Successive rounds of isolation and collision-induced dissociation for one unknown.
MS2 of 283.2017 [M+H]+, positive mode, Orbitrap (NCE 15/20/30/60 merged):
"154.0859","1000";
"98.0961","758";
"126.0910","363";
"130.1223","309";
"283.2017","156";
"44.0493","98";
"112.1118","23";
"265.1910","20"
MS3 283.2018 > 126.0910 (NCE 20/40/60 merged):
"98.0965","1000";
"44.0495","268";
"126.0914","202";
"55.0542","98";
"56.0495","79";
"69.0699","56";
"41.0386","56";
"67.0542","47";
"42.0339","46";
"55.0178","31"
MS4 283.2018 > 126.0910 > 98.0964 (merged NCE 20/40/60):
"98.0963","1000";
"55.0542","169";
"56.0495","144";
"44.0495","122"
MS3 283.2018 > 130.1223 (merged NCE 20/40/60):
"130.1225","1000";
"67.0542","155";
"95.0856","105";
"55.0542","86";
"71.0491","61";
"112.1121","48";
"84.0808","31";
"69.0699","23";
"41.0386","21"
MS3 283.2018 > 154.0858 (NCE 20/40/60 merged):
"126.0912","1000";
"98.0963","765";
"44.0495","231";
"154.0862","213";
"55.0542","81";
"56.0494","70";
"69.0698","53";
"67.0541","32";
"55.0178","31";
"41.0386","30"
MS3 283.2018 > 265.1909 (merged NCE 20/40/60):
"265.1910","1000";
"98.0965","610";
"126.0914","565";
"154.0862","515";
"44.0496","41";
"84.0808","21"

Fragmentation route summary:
C15H27N2O3+ -(C8H15NO2)-> C7H12NO+ -(CO)-> C6H12N+
C15H27N2O3+ -(C8H11NO2)-> C7H16NO+
C15H27N2O3+ -(C7H15NO)-> C8H12NO2+
C15H27N2O3+ -(H2O)-> C15H25N2O2+
Molecular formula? C15H26N2O3. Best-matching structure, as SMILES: O=C1CCCCCN1CC(=O)N1CCCCC1CCO.
